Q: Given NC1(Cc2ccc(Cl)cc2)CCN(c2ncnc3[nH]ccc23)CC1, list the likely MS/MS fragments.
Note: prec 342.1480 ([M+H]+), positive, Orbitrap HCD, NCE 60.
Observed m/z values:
# Ion m/z,I,annotation
118.040,0.06,C6H4N3+
125.015,0.04,C7H6Cl+
135.066,0.04,C6H7N4+
136.050,0.02,
147.066,1.00,C7H7N4+
148.074,0.04,C7H8N4+
149.082,0.03,C7H9N4+
201.114,0.17,C11H13N4+
